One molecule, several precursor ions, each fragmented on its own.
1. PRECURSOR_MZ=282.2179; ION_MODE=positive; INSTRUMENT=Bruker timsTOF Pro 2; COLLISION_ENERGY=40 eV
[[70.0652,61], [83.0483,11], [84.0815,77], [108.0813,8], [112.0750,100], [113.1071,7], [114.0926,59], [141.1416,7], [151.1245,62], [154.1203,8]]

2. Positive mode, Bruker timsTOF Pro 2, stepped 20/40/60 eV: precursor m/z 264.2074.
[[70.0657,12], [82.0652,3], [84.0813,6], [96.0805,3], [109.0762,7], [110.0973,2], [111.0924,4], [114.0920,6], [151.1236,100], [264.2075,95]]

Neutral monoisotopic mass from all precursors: 281.2106 from 282.2179 as [M+H]+, 281.2107 from 264.2074 as [M+H-H2O]+.
Proposed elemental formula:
C15H27N3O2
Assign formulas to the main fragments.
from the [M+H]+ precursor, 151.1245 C9H15N2+, 114.0926 C6H12NO+, 112.0750 C6H10NO+, 84.0815 C5H10N+, 70.0652 C4H8N+
Which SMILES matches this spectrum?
O=C(CNCC1CCCO1)N(CC1CCCN1)C1CC1
What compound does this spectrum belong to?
N-cyclopropyl-2-{[(oxolan-2-yl)methyl]amino}-N-[(pyrrolidin-2-yl)methyl]acetamide
